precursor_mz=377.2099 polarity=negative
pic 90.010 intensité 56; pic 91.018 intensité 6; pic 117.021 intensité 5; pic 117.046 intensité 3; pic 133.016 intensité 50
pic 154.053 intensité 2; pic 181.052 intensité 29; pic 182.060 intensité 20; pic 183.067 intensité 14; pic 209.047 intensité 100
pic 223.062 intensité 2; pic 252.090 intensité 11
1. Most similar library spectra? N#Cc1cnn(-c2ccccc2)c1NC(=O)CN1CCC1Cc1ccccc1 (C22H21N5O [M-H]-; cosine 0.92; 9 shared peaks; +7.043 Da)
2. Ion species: [M-H]-
3. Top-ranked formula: C21H26N6O
4. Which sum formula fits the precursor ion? C21H25N6O-
5. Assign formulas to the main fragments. 209.047 C11H5N4O-; 183.067 C10H7N4-; 181.052 C10H5N4-; 133.016 C5HN4O-; 90.010 C4N3-
6. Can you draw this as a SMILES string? N#Cc1cnn(-c2ccccc2)c1NC(=O)CN1CCN(C2CCCC2)CC1
7. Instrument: Bruker timsTOF Pro 2
8. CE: 60 eV
9. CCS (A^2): 199.9
